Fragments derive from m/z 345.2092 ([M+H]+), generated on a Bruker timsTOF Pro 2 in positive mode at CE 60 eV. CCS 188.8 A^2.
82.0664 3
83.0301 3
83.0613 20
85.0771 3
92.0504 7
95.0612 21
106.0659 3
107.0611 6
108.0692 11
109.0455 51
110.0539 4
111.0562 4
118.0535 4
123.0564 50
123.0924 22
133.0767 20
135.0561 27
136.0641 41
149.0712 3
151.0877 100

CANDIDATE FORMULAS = C19H25FN4O (+2.0 ppm), C19H33FS2 (+3.3 ppm), C20H34Cl2 (-5.3 ppm), C21H28O4 (+9.2 ppm); 33 CHNOPSFCl formulas within 10 ppm
FORMULA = C19H25FN4O
PRECURSOR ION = C19H26FN4O+
FRAGMENTS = 151.0877 C8H11N2O+, 136.0641 C7H8N2O+, 135.0561 C7H7N2O+, 123.0564 C6H7N2O+, 109.0455 C7H6F+
DIAGNOSTIC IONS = 109.0455 = fluorobenzyl
RDBE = 9
SMILES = C(C)(C)c1[nH]nc(C)c1C(=O)N1CCN(Cc2cccc(F)c2)CC1
